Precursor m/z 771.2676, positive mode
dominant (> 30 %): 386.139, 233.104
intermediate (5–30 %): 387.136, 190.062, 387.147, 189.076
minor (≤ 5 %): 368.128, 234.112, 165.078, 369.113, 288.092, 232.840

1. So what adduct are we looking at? [2M+H]+
2. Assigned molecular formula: C19H20ClN5O2
3. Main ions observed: 189.076 C9H9N4O+
4. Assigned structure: Cc1oc(-c2cnn(C)c2)nc1C(=O)N1CCNCC1c1cccc(Cl)c1
5. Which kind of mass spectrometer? Bruker timsTOF Pro 2
6. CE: stepped 20/40/60 eV
7. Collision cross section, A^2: 275.6
